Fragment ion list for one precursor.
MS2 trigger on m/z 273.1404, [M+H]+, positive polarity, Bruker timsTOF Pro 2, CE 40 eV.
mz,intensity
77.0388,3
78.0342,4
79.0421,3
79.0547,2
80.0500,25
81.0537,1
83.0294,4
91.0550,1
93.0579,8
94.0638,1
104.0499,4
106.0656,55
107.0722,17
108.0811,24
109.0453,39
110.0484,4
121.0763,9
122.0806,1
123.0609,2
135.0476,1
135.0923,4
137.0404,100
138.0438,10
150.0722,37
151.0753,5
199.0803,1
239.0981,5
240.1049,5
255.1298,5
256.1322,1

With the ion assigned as [M+H]+, the free molecule has mass 273.1404 - 1.0073 = 272.1331.
Elemental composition C16H17FN2O (+2.3 ppm, RDBE 9), picked from 18 formulas within 10 ppm.
Interpreting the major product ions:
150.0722 C9H9FN+, loss of C7H9NO
137.0404 C8H6FO+, loss of C8H12N2
109.0453 C7H6F+, loss of C9H12N2O; fluorobenzyl
106.0656 C7H8N+, loss of C9H10FNO
80.0500 C5H6N+, loss of C11H12FNO
For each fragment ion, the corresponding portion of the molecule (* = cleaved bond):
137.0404 *C(=O)c1ccc(F)c(C)c1
109.0453 *c1ccc(F)c(C)c1
106.0656 *C(C)c1cccnc1
80.0500 *c1cccnc1
What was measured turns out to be Cc1cc(C(=O)N(C)C(C)c2cccnc2)ccc1F, i.e. C16H17FN2O.
